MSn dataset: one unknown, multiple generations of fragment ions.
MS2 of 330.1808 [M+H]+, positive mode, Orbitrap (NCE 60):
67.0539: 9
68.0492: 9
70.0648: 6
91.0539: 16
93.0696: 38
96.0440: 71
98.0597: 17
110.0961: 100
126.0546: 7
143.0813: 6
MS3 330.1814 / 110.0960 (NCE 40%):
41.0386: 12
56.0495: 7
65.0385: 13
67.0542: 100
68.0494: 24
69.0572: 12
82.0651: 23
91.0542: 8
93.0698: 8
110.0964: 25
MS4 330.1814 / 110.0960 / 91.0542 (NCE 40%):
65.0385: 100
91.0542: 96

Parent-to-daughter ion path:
C18H24N3O3+, minus C11H12N2O3 gives C7H12N+, minus H5N gives C7H7+
What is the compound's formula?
C18H23N3O3
Candidate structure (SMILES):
C1NC(=O)CCC1C(=O)N1C2CCC1CC(Oc1ccccn1)C2
